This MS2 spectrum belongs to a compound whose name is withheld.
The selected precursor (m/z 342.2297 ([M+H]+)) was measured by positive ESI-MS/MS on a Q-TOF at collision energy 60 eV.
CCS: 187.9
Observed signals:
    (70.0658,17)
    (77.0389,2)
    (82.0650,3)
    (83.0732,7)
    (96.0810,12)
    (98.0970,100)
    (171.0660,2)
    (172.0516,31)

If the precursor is [M+H]+, then M = 342.2297 - 1.0073 = 341.2224 Da.
Neutral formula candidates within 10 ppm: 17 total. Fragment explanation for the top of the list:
C16H28FN5O2 -0.8 ppm, 99%
C17H32N3O2P -2.3 ppm, 99%
C19H27N5O +2.5 ppm, 100%
C18H32ClN3O -2.8 ppm, 99%
Equal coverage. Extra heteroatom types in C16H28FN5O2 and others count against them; C19H27N5O stands (+2.5 ppm, RDBE 9).
Main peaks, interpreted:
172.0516 C9H6N3O+, loss of C10H22N2
98.0970 C6H12N+, loss of C13H16N4O
96.0810 C6H10N+, loss of C13H18N4O
83.0732 C5H9N+, loss of C14H19N4O
70.0658 C4H8N+, loss of C15H20N4O
Answer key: N-(1-methylpiperidin-4-yl)-N-(2-methylpropyl)-1-phenyl-1H-1,2,4-triazole-3-carboxamide (C19H27N5O); SMILES CC(C)CN(C(=O)c1ncn(-c2ccccc2)n1)C1CCN(C)CC1
